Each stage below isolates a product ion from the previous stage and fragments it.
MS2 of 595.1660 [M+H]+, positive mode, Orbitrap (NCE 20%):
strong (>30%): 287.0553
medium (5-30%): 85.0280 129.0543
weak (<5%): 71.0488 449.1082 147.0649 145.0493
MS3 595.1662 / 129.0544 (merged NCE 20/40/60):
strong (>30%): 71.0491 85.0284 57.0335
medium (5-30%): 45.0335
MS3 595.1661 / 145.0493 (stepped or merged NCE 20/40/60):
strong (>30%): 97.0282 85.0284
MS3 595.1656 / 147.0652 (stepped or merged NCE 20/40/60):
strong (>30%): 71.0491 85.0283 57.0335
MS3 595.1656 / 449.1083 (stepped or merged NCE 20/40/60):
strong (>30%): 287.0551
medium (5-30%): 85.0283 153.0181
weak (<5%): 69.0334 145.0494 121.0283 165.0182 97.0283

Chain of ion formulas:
C27H31O15+, minus C21H22O12 gives C6H9O3+
C27H31O15+, minus C21H22O11 gives C6H9O4+
C27H31O15+, minus C21H20O11 gives C6H11O4+
C27H31O15+, minus C6H10O4 gives C21H21O11+
{"formula": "C27H30O15", "class": "Flavonoids / Flavonoid glycosides", "smiles": "CC1OC(OCC2OC(Oc3c(-c4ccc(O)cc4)oc4cc(O)cc(O)c4c3=O)C(O)C(O)C2O)C(O)C(O)C1O", "reported_from": "Ginkgo biloba, Camellia sinensis, Prunus avium, Morinda morindoides and others"}
